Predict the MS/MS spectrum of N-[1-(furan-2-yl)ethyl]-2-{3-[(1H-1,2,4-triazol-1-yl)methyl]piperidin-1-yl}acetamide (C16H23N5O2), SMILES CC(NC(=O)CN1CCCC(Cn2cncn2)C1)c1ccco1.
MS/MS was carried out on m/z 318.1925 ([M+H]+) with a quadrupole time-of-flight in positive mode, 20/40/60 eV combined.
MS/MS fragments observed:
67.0550 ... 9; 95.0497 ... 100; 110.0979 ... 3; 155.1184 ... 4; 179.1296 ... 29; 224.1506 ... 20; 318.1925 ... 31
CCS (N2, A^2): 177.6
